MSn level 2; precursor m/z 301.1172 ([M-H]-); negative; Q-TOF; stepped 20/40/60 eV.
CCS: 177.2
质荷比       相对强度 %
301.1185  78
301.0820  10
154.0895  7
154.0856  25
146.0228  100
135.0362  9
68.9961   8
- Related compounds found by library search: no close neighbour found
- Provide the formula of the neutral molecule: C14H17F3N2O2
- Annotated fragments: 146.0228 C6H3F3N-, 68.9961 CF3-
- Hydrogen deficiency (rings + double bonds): 6
- Which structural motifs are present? amide; alcohol; pyridine; trifluoromethyl
- Give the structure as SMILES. FC(F)(F)c1ncccc1C(=O)NCC(O)C1CCCC1
